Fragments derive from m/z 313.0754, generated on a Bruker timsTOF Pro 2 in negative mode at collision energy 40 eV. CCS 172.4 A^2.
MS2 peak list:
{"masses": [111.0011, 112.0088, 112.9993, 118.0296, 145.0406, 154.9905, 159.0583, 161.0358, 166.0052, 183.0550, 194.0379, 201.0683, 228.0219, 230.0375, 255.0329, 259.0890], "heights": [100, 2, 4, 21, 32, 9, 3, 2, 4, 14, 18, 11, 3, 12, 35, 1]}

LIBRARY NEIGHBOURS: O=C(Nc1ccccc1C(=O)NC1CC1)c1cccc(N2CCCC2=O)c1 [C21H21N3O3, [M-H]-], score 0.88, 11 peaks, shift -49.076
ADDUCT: [M-H]-
FORMULA: C17H15ClN2O2
SMILES: C1CC1NC(=O)c1ccccc1NC(=O)c1ccc(Cl)cc1
